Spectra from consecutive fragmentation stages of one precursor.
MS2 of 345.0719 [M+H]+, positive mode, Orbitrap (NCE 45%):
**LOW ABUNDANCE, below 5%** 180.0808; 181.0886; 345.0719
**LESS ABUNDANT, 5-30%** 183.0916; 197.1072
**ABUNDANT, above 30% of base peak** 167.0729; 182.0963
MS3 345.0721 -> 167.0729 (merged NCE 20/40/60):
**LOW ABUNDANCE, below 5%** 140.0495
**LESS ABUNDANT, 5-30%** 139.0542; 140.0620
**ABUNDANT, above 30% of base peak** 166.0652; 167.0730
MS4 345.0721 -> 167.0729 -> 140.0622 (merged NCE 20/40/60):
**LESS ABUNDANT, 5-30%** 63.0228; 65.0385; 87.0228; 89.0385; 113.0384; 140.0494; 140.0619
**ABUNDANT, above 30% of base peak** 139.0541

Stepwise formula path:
C17H17N2O2S2+ -(C5H8NO2S2)-> C12H9N+ -(CHN)-> C11H8+
Identify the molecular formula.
C17H16N2O2S2
Write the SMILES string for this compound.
Cc1cccc(-c2ncccc2CNS(=O)(=O)c2cccs2)c1
Compound:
N-{[2-(3-METHYLPHENYL)PYRIDIN-3-YL]METHYL}THIOPHENE-2-SULFONAMIDE
